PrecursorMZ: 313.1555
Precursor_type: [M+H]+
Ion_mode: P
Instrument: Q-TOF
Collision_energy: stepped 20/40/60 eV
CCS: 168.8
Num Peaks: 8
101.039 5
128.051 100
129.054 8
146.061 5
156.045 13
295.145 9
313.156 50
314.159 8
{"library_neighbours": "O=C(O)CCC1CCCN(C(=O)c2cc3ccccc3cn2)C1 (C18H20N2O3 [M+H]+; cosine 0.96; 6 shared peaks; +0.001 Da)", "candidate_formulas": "C10H22ClFN6O2 (+1.7 ppm), C18H20N2O3 (+2.7 ppm), C10H24N4O5S (+4.7 ppm); 36 CHNOPSFCl formulas within 10 ppm", "formula": "C18H20N2O3", "fragments": "295.145 C18H19N2O2+, 156.045 C10H6NO+, 146.061 C9H8NO+, 128.051 C9H6N+", "neutral_losses": "H2O (water) to 295.145", "smiles": "O=C(O)CCC1CCCN(C(=O)c2nccc3ccccc23)C1", "name": "3-[1-(isoquinoline-1-carbonyl)piperidin-3-yl]propanoic acid"}
